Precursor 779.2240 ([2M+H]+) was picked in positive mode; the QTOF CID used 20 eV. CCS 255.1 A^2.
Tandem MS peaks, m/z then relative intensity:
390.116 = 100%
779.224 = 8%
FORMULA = C15H23N3O5S2
